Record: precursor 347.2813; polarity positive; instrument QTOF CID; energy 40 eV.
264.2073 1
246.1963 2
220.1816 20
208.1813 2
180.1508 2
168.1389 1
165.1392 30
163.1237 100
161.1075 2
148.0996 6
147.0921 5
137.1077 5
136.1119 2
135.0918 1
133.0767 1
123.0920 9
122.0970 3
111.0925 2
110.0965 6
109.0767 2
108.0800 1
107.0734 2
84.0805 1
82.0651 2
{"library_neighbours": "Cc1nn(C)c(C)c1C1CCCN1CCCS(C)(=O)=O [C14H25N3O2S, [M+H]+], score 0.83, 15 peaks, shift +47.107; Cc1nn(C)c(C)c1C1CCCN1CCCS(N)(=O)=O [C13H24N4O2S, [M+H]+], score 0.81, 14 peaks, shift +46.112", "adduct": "[M+H]+", "candidate_formulas": "C20H34N4O (+2.2 ppm), C19H39ClN2O (-3.1 ppm), C17H38N4OS (-7.5 ppm); 9 CHNOPSFCl formulas within 10 ppm", "formula": "C20H34N4O", "fragments": "220.1816 C13H22N3+; 165.1392 C10H17N2+; 163.1237 C10H15N2+", "rdbe": "6", "smiles": "c1(C2CCCN2C2CCN(C(=O)C(C)(C)C)CC2)c(C)nn(C)c1C"}
